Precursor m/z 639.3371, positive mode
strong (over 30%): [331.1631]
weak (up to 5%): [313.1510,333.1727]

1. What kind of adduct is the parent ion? [2M+Na]+
2. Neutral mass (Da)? 308.1736
3. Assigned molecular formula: C16H24N2O4
4. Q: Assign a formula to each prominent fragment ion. 331.1631 C16H24N2NaO4+
5. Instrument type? Bruker timsTOF Pro 2
6. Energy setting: 60 eV
7. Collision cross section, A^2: 244.4
